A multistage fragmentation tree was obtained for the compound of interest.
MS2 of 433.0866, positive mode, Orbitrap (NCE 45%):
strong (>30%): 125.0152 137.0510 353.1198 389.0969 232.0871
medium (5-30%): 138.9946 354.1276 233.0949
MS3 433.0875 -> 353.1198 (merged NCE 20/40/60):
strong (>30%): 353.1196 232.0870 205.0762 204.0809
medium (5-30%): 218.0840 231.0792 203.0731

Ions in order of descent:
C23H15ClFN4O2+ -(CHClO2)-> C22H14FN4+
Adduct	[M+H]+
Formula	C23H14ClFN4O2
Smiles	O=C(Cn1c(=O)n2nc(-c3cccc(F)c3)nc2c2ccccc21)c1cccc(Cl)c1
